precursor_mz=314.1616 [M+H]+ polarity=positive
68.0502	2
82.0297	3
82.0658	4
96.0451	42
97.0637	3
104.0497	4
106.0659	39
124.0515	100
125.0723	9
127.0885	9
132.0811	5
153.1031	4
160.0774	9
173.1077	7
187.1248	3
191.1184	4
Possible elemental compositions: C16H19N5O2 (+1.4 ppm), C10H25Cl2N7 (-1.7 ppm), C15H24ClN3O2 (-4.4 ppm); 26 CHNOPSFCl formulas within 10 ppm. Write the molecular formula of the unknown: C16H19N5O2. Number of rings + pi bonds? 10. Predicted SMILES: CN(C(=O)Cc1cnnn1C)C1CCN(c2ccccc2)C1=O. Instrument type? Bruker timsTOF Pro 2. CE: 40 eV. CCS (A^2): 176.9.
